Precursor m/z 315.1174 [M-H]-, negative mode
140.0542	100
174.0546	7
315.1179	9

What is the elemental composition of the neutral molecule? C17H20N2O2S. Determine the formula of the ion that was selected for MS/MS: C17H19N2O2S-. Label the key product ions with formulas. 174.0546 C10H8NO2-; 140.0542 C7H10NS-. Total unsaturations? 9. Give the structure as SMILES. CC(C)Cc1ncc(C(=O)N2CCCc3cccc(O)c32)s1. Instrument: Bruker timsTOF Pro 2. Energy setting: 20/40/60 eV combined. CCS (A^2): 176.2.
